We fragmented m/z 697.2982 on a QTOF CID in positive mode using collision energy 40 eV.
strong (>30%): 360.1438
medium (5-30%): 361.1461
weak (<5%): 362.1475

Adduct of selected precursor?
[2M+Na]+
Formula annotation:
C18H19N5O2
